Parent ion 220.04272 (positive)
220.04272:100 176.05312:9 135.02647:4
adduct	[M+H]+
candidate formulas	C11H9NO2S (+0.2 ppm), C9H3F2N5 (-0.9 ppm), C6H12F3NS2 (-4.0 ppm); 5 CHNOPSFCl formulas within 5 ppm
formula	C11H9NO2S
fragments	176.05312 C10H10NS+
smiles	Cc1nc(-c2ccc(C(=O)O)cc2)cs1
instrument	Orbitrap ID-X
collision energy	NCE 20%
